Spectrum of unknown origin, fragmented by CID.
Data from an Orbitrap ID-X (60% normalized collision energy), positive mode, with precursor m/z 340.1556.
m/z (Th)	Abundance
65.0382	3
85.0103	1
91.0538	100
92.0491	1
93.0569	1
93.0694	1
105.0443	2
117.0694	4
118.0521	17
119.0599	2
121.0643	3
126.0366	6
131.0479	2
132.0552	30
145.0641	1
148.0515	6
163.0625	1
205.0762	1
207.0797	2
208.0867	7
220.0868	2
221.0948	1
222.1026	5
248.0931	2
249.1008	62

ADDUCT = [M+H]+
PRECURSOR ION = C21H18N5+
FORMULA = C21H17N5
RDBE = 16
GROUPS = aniline nitrogen; benzene ring; imidazole
SMILES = c1ccc(Cn2c3ccccc3n3c(Nc4ccccc4)nnc23)cc1
